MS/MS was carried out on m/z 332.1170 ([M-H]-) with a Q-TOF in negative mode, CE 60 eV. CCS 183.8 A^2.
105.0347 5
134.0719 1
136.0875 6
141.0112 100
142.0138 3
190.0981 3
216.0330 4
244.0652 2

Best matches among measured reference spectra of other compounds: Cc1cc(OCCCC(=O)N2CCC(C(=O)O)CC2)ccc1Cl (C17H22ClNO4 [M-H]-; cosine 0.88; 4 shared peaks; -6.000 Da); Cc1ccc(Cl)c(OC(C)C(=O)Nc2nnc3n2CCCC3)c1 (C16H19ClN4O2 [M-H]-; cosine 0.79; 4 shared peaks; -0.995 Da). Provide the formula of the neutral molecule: C17H20ClN3O2. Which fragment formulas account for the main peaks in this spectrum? 141.0112 C7H6ClO-; 136.0875 C7H10N3-; 105.0347 C7H5O-. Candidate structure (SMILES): Cc1cc(OC(C)C(=O)Nc2c3c(nn2C)CCC3)ccc1Cl.
